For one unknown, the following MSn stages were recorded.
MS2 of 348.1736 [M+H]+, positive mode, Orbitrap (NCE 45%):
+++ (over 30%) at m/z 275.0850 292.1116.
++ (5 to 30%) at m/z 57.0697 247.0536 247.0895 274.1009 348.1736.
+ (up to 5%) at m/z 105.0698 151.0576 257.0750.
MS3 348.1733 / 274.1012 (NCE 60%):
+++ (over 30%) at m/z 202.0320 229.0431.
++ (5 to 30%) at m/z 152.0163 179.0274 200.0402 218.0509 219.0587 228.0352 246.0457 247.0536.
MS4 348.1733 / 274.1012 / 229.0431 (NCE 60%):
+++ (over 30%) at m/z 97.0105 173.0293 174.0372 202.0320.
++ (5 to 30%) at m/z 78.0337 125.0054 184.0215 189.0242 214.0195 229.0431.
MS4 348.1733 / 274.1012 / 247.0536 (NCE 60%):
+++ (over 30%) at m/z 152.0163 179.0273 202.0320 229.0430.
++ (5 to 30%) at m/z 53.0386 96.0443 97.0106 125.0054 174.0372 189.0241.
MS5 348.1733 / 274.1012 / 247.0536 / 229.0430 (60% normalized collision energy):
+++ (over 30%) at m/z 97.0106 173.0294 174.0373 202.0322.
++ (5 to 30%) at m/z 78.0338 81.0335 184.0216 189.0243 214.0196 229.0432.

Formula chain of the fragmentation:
C18H26N3O2S+, minus C4H10O gives C14H16N3OS+, minus C2H7N gives C12H9N2OS+
Q: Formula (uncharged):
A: C18H25N3O2S
Q: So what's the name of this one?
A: N-tert-butyl-1-(6-ethoxy-1,3-benzothiazol-2-yl)pyrrolidine-3-carboxamide
Q: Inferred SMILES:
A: CCOc1ccc2nc(N3CCC(C(=O)NC(C)(C)C)C3)sc2c1
